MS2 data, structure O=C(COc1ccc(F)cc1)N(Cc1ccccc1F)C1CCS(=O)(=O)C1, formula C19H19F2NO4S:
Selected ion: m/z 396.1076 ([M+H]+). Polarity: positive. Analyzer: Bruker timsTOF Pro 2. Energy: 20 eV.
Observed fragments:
109.0451 100
136.0417 4
148.0416 3
256.0817 9
256.0890 2
318.1325 13
396.1065 8
CCS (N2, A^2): 191.9
